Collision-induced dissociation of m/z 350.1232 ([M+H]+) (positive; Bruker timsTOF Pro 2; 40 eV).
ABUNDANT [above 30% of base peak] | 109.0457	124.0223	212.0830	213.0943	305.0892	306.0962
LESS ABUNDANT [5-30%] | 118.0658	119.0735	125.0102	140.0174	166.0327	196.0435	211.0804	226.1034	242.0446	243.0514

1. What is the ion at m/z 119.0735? C8H9N+
2. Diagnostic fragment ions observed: 109.0457 = fluorobenzyl
3. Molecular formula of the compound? C18H20FNO3S
4. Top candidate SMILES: CCS(=O)(=O)c1ccccc1N1CCOC(c2cccc(F)c2)C1
